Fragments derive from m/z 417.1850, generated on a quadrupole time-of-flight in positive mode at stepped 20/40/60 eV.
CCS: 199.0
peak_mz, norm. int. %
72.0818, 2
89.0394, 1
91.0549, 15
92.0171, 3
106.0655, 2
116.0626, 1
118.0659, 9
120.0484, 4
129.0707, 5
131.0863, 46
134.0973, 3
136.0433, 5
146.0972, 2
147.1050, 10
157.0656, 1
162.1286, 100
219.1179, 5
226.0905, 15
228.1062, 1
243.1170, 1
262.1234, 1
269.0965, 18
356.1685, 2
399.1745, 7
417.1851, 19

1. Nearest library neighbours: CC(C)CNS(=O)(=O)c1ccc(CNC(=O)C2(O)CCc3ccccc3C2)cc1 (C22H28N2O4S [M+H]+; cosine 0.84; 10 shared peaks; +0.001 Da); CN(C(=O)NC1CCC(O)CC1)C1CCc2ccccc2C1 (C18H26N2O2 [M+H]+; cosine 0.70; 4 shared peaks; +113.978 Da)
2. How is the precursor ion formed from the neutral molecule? [M+H]+
3. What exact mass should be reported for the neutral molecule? 416.1770
4. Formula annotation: C22H28N2O4S
5. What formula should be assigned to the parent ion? C22H29N2O4S+
6. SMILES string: CCN(CC)S(=O)(=O)c1ccc(CNC(=O)C2(O)CCc3ccccc3C2)cc1
